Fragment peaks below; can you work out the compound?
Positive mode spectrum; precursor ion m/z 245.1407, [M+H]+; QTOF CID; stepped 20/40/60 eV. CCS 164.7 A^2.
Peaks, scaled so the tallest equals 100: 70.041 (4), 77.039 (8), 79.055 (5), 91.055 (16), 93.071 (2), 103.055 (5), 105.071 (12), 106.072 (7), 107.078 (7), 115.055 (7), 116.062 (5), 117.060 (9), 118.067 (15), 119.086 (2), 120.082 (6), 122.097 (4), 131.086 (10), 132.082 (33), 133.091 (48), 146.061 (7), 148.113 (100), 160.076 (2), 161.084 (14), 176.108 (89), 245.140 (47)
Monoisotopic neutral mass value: 244.1324. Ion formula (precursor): C13H17N4O+. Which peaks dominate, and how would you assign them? 176.108 C11H14NO+, 148.113 C10H14N+, 133.091 C9H11N+. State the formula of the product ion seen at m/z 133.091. C9H11N+. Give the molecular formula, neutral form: C13H16N4O. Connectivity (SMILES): Cc1ccc(NC(=O)C(C)n2cncn2)cc1C.
